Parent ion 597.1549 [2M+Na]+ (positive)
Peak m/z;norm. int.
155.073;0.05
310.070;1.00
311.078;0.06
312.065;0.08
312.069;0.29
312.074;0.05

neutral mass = 287.0825
formula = C15H14ClN3O
rdbe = 10
smiles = Cc1ncc(Cl)c(C(=O)N2CCCc3ccccc32)n1
instrument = Bruker timsTOF Pro 2
collision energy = 20/40/60 eV combined
ccs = 236.7
